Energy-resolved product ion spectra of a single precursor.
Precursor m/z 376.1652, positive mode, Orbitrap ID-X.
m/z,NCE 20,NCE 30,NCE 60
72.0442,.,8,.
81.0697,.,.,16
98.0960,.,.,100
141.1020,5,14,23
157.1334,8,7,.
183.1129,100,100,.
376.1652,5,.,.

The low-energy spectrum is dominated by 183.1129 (C9H15N2O2+), the high-energy spectrum by 98.0960 (C6H12N+).
State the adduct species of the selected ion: [M+H]+. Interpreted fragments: 183.1129 C9H15N2O2+, 141.1020 C7H13N2O+, 98.0960 C6H12N+, 81.0697 C6H9+. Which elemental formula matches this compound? C17H21F4N3O2. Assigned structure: C1CC(CNC(C)=O)CCN1C(=O)NCc1ccc(F)cc1C(F)(F)F.
